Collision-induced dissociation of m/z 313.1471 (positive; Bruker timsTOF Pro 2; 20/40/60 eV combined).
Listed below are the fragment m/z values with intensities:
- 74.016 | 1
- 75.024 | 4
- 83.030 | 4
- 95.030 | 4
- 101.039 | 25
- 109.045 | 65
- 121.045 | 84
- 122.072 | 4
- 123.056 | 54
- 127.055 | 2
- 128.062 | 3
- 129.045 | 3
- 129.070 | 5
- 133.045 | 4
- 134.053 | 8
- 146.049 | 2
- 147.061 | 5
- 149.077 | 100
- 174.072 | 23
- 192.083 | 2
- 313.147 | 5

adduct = [M+H]+
formula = C17H17FN4O
smiles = Cc1cn(C)nc1-c1nc(C2(c3ccc(F)cc3)CCC2)no1
